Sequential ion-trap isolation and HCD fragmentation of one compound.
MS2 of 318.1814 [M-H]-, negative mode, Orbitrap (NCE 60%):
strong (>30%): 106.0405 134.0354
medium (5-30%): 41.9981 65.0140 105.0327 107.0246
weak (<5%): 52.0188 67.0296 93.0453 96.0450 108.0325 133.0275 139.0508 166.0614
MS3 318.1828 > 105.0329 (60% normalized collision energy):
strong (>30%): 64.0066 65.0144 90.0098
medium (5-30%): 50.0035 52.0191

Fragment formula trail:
C17H24N3O3- -(C12H21O3)-> C5H3N3-
Composition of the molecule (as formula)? C17H25N3O3. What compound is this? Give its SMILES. COC(=O)C1c2cn[nH]c2CN1C(=O)CCC1CCCCCC1.
